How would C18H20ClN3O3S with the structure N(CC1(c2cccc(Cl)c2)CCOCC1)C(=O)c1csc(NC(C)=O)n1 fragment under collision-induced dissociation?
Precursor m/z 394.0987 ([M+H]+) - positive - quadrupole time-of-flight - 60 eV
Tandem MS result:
strong (>30%): 126.9966
medium (5-30%): 99.0015 125.0156 128.0626 129.0701 169.0073
weak (<5%): 71.9911 127.0547 130.0778 141.0708 149.0161 156.0927 163.0317
Collision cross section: 193.5
